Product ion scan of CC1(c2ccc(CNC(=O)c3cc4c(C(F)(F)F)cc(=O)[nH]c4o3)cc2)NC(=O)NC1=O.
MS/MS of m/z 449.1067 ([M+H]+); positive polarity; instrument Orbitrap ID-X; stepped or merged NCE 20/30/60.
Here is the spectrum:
449.106 : 73
259.032 : 51
230.006 : 95
203.081 : 1000
186.055 : 74
160.076 : 782
145.052 : 149
132.081 : 801
117.070 : 90
117.057 : 76
115.054 : 86
105.070 : 411
